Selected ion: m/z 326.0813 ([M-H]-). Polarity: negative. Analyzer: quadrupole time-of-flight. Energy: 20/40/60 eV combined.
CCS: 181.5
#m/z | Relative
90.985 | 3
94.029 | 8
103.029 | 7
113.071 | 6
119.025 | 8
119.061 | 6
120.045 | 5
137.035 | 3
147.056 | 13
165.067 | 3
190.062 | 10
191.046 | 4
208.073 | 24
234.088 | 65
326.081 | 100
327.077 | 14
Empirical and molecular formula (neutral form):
C13H17N3O5S
Annotated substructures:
amide, phenol, pyridine
Suggested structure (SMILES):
CC(NC(=O)c1cccnc1O)C(=O)N1CCS(=O)(=O)CC1
